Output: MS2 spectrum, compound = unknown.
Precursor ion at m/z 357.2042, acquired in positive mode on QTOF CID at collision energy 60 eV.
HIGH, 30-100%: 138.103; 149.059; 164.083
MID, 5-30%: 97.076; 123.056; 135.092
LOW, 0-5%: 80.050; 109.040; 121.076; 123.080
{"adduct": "[M+H]+", "fragments": "164.083 C8H10N3O+; 138.103 C7H12N3+; 135.092 C8H11N2+; 123.056 C6H7N2O+; 121.076 C7H9N2+; 97.076 C5H9N2+", "formula": "C18H24N6O2", "smiles": "CCc1cc(NC(=O)C2CC(=O)N(C)C2c2cnn(C)c2C)nc(C)n1"}
